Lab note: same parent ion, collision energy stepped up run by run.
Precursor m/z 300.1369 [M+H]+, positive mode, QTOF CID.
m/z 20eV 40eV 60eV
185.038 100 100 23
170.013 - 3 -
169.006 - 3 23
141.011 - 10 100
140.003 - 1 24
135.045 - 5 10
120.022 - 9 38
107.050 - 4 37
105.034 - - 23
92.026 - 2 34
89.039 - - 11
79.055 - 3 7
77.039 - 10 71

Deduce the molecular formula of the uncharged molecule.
C15H22ClNO3
Structure, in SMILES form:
COc1cc(CNC(C)C2CCCO2)cc(Cl)c1OC
